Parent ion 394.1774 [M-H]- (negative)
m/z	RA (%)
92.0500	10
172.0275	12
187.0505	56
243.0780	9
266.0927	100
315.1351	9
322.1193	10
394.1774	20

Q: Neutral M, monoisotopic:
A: 395.1845
Q: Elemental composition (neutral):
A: C22H25N3O4
Q: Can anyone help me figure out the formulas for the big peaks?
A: 266.0927 C15H12N3O2-, 187.0505 C10H7N2O2-, 172.0275 C9H4N2O2-
Q: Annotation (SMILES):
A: CCOC1CC(NC(=O)c2cccc(NC(=O)c3cccnc3)c2)C12CCCO2
Q: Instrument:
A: Orbitrap ID-X
Q: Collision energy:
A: NCE 45
